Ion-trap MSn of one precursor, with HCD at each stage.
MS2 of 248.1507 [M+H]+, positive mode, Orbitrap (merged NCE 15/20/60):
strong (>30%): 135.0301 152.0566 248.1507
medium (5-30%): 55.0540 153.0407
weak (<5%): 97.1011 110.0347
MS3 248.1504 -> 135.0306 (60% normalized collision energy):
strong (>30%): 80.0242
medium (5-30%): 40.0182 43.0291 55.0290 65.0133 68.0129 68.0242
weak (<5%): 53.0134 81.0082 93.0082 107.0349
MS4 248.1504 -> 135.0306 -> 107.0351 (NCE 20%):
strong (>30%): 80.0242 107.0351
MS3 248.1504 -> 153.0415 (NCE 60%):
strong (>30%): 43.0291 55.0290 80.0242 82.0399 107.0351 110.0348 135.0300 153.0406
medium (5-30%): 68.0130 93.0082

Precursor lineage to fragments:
C12H18N5O+ -(C7H15N)-> C5H3N4O+ -(CO)-> C4H3N4+
Formula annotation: C12H17N5O. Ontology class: Purines and purine derivatives. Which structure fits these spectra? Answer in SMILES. O(CC1CCCCC1)c1nc(N)nc2nc[nH]c12.
